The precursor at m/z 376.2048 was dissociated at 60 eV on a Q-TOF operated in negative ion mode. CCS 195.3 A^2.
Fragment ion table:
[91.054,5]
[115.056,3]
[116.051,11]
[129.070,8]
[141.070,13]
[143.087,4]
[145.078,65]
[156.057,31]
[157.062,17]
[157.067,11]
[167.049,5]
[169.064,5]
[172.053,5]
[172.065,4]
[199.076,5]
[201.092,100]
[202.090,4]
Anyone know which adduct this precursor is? [M-H]-
Formula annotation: C23H27N3O2
Structure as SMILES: Cn1c(CNC(=O)C2(c3ccccc3C)CCOCC2)nc2cc(C)ccc21
Assigned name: N-[(1,5-dimethyl-1H-1,3-benzodiazol-2-yl)methyl]-4-(2-methylphenyl)oxane-4-carboxamide
